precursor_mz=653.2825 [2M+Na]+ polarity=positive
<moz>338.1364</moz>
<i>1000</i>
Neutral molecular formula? C18H21NO4. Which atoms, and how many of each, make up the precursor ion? C36H42N2NaO8+. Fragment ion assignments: 338.1364 C18H21NNaO4+. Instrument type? Bruker timsTOF Pro 2. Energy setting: stepped 20/40/60 eV. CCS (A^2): 249.9.
